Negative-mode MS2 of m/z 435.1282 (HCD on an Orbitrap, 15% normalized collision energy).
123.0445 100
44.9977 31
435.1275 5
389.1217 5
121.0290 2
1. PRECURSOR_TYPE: [M+HCOO]-
2. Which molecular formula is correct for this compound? C20H22O8
3. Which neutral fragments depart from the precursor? CH2O2 (formic acid from the adduct) to 389.1217
4. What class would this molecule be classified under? Carbohydrates and carbohydrate conjugates
5. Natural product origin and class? Shikimates and Phenylpropanoids / Phenolic acids (C6-C1)
6. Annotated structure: O=C(OCC1OC(Oc2ccccc2CO)C(O)C(O)C1O)c1ccccc1
7. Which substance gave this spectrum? Populin
8. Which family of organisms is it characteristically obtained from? Salicaceae
